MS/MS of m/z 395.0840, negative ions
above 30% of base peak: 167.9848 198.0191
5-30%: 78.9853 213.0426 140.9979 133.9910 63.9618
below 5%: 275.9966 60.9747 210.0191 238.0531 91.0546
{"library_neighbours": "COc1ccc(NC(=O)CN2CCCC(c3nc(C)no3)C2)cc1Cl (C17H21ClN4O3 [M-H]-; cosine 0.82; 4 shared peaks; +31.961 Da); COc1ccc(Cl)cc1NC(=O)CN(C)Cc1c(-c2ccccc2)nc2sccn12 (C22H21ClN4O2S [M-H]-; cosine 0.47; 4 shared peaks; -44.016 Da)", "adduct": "[M-H]-", "formula": "C18H21ClN2O4S", "fragments": "213.0426 C9H10ClN2O2-; 78.9853 CH3O2S-; 63.9618 O2S-", "smiles": "COc1ccc(NC(=O)CN(CCc2ccccc2)S(C)(=O)=O)cc1Cl", "instrument": "Orbitrap ID-X", "collision_energy": "60% (normalized)"}
